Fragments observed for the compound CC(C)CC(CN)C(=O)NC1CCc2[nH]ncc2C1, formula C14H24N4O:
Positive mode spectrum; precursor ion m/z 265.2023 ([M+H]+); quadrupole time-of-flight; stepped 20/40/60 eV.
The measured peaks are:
265.202|361 C14H25N4O+
248.176|64 C14H22N3O+
138.103|637 C7H12N3+
121.077|1000 C7H9N2+
99.081|34 C6H11O+
94.066|112 C6H8N+
81.070|29 C6H9+
77.039|32 C6H5+
CCS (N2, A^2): 168.4
